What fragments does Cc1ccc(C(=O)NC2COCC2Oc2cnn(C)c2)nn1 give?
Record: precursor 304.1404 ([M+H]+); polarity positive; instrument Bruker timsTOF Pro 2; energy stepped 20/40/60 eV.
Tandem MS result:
93.0455 : 0.12 / 111.0560 : 0.24 / 120.0497 : 0.11 / 121.0407 : 0.32 / 133.0768 : 0.14 / 137.0716 : 0.19 / 138.0675 : 0.30 / 150.0677 : 0.11 / 162.0668 : 0.11 / 167.0824 : 0.86 / 176.0828 : 0.29 / 188.0825 : 0.13 / 286.1310 : 0.35 / 304.1408 : 1.00
CCS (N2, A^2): 168.3
